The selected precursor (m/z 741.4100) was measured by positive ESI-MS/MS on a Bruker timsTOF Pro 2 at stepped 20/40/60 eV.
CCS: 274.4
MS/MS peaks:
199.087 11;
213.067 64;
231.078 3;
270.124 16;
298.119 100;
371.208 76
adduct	[2M+H]+
formula	C20H26N4O3
fragments	371.208 C20H27N4O3+, 298.119 C16H16N3O3+, 270.124 C15H16N3O2+, 213.067 C12H9N2O2+
name	N-tert-butyl-2-(N-ethyl-1-{9-oxo-1H,2H,3H,9H-pyrrolo[2,1-b]quinazolin-6-yl}formamido)acetamide
smiles	CCN(CC(=O)NC(C)(C)C)C(=O)c1ccc2c(=O)n3c(nc2c1)CCC3
